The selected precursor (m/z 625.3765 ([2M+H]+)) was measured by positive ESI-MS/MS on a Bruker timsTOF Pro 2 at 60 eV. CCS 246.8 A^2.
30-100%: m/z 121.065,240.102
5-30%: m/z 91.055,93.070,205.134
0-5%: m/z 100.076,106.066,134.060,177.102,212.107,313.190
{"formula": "C19H24N2O2", "precursor_ion": "C38H49N4O4+", "fragments": "240.102 C15H14NO2+; 205.134 C12H17N2O+; 121.065 C8H9O+; 93.070 C7H9+; 91.055 C7H7+", "diagnostic_ions": "91.055 = benzyl/tropylium", "groups": "amide; methoxy; aniline nitrogen; benzene ring", "smiles": "CCN(CC)C(=O)c1cccc(NCc2ccccc2OC)c1"}
